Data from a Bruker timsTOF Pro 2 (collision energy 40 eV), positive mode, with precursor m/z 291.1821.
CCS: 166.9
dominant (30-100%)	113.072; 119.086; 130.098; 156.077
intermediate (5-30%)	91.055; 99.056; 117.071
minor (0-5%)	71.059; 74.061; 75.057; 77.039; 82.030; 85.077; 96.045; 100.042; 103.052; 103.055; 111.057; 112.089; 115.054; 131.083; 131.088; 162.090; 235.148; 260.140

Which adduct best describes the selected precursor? [M+H]+
Neutral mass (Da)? 290.1743
How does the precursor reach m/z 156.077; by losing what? C9H13N
Signature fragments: 91.055 = benzyl/tropylium
Identify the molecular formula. C15H22N4O2
Q: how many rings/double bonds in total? 7
Q: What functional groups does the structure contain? urea, benzene ring
Predicted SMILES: CNC(=O)NC1CN(C(=O)NCCc2cccc(C)c2)C1
